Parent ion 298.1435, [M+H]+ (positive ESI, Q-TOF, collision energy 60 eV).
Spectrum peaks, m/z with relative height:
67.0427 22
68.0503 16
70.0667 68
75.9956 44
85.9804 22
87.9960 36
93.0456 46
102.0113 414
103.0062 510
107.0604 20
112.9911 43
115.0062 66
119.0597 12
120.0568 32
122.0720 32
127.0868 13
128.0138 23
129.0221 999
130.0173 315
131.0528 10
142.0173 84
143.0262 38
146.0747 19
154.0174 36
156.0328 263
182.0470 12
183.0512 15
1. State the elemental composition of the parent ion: C13H21ClN5O+
2. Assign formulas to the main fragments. 156.0328 C6H7ClN3+, 142.0173 C5H5ClN3+, 130.0173 C4H5ClN3+, 115.0062 C4H4ClN2+, 70.0667 C4H8N+
3. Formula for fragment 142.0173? C5H5ClN3+
4. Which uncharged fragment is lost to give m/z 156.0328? C7H14N2O
5. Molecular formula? C13H20ClN5O
6. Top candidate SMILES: CC(C)N(C)C(=O)N1CCN(c2ncncc2Cl)CC1
